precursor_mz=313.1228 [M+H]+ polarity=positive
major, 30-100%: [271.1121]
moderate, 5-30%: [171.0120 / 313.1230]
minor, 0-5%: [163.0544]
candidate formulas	C13H18FN4O2P (+1.2 ppm), C14H20N2O4S (+3.7 ppm), C13H23F2O2PS (+9.9 ppm); 50 CHNOPSFCl formulas within 10 ppm
formula	C14H20N2O4S
fragments	271.1121 C12H19N2O3S+; 171.0120 C7H7O3S+
groups	amide, methoxy, sulfonamide, benzene ring
smiles	COc1ccc(S(=O)(=O)N2CCCN(C(C)=O)CC2)cc1
name	1-[4-(4-methoxybenzenesulfonyl)-1,4-diazepan-1-yl]ethan-1-one
instrument	Bruker timsTOF Pro 2
collision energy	20 eV
